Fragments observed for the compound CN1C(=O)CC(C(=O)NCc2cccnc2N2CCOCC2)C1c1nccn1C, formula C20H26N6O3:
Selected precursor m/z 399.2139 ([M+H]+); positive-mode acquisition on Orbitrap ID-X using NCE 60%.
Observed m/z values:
#Ion m/z;intensity
68.0491;242
83.0600;278
85.0519;82
96.0441;93
108.0806;76
110.0598;326
121.0758;1000
124.0391;281
124.0867;82
127.0500;80
133.0758;359
134.0837;175
147.0916;121
149.0709;639
149.1072;479
159.0917;85
165.1023;117
177.1024;763
178.0977;358
206.0928;84
